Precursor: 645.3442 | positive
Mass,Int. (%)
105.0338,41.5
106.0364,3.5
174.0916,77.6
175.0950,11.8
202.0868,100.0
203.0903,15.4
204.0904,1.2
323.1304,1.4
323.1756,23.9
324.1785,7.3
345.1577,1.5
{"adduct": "[2M+H]+", "formula": "C20H22N2O2", "fragments": "323.1756 C20H23N2O2+; 202.0868 C12H12NO2+; 174.0916 C11H12NO+; 105.0338 C7H5O+", "smiles": "CCc1ccccc1NC(=O)C1CCCN1C(=O)c1ccccc1", "instrument": "Bruker timsTOF Pro 2", "collision_energy": "stepped 20/40/60 eV", "ccs": "250.8"}
